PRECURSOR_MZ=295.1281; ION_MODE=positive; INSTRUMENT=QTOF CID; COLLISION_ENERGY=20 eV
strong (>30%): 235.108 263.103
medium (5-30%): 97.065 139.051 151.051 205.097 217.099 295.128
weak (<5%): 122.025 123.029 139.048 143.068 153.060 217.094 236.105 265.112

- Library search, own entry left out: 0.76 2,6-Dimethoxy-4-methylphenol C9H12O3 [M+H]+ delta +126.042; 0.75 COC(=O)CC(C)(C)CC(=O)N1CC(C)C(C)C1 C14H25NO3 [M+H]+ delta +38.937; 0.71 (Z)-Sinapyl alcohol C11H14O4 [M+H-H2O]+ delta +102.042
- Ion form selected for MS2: [M+H]+
- Formula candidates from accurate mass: C9H18F4N2O4 (+1.9 ppm), C14H18N2O5 (-2.5 ppm), C7H16ClFN10 (-8.1 ppm), C10H22N4O2S2 (+8.2 ppm); 34 CHNOPSFCl formulas within 10 ppm
- what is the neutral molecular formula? C14H18N2O5
- Identify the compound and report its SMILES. COC(=O)C1(CNC(=O)c2cccnc2O)CCOCC1
